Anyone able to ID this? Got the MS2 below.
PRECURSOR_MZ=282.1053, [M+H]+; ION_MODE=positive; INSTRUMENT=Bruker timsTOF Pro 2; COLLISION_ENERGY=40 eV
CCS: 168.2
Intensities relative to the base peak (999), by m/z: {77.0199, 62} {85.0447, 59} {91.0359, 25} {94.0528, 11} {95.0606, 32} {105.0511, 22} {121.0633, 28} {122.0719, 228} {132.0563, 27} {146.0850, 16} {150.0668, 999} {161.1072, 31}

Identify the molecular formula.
C13H13F2N3O2
In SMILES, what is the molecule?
O=C1CN(C(=O)CC2CC(F)(F)C2)c2ccncc2N1
